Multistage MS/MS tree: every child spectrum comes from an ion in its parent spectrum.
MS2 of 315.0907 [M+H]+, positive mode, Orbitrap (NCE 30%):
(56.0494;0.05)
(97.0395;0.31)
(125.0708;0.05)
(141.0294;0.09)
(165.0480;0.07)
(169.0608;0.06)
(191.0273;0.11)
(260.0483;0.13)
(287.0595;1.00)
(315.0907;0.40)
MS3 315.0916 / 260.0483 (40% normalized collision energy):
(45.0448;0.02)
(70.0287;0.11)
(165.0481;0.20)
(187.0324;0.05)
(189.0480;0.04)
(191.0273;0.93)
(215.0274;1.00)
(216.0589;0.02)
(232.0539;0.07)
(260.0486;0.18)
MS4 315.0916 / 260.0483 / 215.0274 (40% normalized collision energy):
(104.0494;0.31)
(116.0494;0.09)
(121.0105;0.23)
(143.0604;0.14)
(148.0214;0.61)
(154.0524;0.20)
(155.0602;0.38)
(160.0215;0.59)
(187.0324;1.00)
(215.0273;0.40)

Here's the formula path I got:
C15H15N4O2S+, minus C3H5N gives C12H10N3O2S+, minus CH3NO gives C11H7N2OS+
FORMULA: C15H14N4O2S
SMILES: CCOc1cc(C(=O)Nc2nc3c(C)cccc3s2)ncn1
